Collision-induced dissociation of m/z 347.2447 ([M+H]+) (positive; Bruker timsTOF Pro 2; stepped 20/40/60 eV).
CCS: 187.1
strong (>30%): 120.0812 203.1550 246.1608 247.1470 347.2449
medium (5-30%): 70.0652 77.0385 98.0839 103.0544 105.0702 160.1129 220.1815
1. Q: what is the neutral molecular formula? C19H30N4O2
2. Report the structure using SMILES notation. CN1CCN(CC(NC(=O)NCC2CCOC2)c2ccccc2)CC1
